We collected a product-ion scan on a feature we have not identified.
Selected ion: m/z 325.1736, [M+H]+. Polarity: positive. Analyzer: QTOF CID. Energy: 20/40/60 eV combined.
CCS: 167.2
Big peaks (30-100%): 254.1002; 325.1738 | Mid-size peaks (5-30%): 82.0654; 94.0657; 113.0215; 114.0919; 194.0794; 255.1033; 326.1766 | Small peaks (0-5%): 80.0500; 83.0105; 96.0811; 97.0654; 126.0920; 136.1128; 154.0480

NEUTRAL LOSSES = C4H9N (pyrrolidine) to 254.1002
FORMULA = C14H23F3N2O3
SMILES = C1CCCN1CC1CC(OC)CN1C(=O)COCC(F)(F)F
NAME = 1-[(2S,4S)-4-methoxy-2-[(pyrrolidin-1-yl)methyl]pyrrolidin-1-yl]-2-(2,2,2-trifluoroethoxy)ethan-1-one
